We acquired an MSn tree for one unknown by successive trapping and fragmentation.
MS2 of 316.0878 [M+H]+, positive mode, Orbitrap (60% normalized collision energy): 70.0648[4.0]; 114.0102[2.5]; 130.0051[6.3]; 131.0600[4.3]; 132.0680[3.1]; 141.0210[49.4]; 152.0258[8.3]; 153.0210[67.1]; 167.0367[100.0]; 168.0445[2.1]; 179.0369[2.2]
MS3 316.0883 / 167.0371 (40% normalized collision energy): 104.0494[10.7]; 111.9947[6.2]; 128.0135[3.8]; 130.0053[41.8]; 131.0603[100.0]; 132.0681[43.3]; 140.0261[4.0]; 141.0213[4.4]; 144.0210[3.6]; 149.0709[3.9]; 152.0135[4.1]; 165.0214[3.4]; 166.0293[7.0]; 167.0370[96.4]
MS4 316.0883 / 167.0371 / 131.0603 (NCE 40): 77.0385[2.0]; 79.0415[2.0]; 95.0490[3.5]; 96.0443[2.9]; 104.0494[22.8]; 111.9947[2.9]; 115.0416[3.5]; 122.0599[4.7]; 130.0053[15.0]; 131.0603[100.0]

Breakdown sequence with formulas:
C13H19ClN3O2S+, minus C5H11NO2S gives C8H8ClN2+, minus ClH gives C8H7N2+
1. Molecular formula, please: C13H18ClN3O2S
2. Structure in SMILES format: CN(CC1CN(c2ccc(Cl)cn2)C1)S(=O)(=O)C1CC1
